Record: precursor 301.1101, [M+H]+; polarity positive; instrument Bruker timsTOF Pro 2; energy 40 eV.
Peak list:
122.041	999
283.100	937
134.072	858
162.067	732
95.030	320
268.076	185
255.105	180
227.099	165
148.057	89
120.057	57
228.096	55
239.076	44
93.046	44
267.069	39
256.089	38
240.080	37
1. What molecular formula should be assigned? C15H13FN4O2
2. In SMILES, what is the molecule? Cc1nn(C)cc1-c1nn(-c2ccc(F)cc2)cc1C(=O)O
